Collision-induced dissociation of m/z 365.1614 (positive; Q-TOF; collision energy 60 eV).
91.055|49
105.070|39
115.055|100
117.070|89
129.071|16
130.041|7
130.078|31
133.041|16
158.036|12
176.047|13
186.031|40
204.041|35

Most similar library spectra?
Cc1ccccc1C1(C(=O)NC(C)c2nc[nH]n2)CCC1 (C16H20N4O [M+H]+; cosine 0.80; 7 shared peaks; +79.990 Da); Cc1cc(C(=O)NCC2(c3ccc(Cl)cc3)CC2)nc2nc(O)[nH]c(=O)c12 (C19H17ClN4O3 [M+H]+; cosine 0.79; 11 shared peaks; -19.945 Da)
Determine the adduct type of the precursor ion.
[M+H]+
Which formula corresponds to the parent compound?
C20H20N4O3
Note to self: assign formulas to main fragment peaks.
186.031 C9H4N3O2+, 117.070 C9H9+, 115.055 C9H7+, 105.070 C8H9+, 91.055 C7H7+
What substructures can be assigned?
amide, benzene ring, pyridine, pyrimidine
Deduced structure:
Cc1ccccc1C1(CNC(=O)c2cc(C)c3c(=O)[nH]c(O)nc3n2)CC1
